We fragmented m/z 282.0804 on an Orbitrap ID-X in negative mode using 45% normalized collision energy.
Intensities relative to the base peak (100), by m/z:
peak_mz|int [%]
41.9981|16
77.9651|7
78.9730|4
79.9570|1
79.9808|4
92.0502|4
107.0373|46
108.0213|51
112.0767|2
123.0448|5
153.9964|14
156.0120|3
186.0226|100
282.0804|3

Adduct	[M-H]-
Formula	C13H17NO4S
Smiles	COc1ccccc1S(=O)(=O)NC(=O)C1CC1(C)C
